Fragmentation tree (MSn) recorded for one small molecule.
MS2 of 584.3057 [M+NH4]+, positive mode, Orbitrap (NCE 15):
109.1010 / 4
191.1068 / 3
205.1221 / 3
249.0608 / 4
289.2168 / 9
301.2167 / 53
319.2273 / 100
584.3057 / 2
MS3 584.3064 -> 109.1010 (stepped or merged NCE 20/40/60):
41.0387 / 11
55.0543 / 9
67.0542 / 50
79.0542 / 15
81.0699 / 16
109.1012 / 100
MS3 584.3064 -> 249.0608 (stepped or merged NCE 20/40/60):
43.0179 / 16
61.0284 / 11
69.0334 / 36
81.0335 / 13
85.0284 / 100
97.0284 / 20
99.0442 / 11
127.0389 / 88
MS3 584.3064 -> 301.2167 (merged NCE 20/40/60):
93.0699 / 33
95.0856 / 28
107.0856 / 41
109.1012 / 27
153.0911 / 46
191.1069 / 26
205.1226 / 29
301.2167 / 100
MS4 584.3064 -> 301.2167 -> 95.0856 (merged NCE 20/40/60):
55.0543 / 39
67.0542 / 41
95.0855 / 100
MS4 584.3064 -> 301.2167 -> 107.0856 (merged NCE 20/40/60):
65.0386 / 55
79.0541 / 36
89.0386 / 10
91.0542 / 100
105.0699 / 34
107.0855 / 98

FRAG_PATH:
C29H46NO11+ -(C21H33NO11)-> C8H13+
C29H46NO11+ -(C20H33NO3)-> C9H13O8+
C29H46NO11+ -(C9H17NO9)-> C20H29O2+ -(C13H18O2)-> C7H11+
C29H46NO11+ -(C9H17NO9)-> C20H29O2+ -(C12H18O2)-> C8H11+
FORMULA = C29H42O11
CLASS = Prenol lipids / Terpene glycosides
SMILES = C=C1CCC2C(C)(COC3OC(COC(=O)CC(=O)O)C(O)C(O)C3O)CCCC2(C)C1CCC1=CCOC1=O
